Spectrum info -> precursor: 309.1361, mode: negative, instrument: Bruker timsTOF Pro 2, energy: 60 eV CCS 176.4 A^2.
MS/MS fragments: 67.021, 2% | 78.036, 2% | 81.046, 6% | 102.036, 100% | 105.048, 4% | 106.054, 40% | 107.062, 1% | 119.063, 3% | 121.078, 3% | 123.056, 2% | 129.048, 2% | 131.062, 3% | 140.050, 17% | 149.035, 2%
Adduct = [M-H]-
Formula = C17H18N4O2
Smiles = Cn1nccc1C1OCCC1C(=O)NCc1cccc(C#N)c1
